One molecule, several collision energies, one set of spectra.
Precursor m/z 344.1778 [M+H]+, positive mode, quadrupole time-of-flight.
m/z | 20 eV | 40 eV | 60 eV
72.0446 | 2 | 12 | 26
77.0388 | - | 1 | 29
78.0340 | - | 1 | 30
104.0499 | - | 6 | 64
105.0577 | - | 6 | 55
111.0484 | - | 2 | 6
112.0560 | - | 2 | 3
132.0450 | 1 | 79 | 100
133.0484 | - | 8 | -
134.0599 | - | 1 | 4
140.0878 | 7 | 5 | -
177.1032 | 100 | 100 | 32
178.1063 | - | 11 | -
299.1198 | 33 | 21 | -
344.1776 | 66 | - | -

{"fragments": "299.1198 C17H16FN2O2+, 105.0577 C7H7N+, 104.0499 C7H6N+, 77.0388 C6H5+, 72.0446 C3H6NO+", "formula": "C19H22FN3O2", "name": "4-({[ethyl(4-fluorophenyl)carbamoyl]methyl}amino)-N,N-dimethylbenzamide", "smiles": "N(CC(=O)N(CC)c1ccc(F)cc1)c1ccc(C(=O)N(C)C)cc1"}
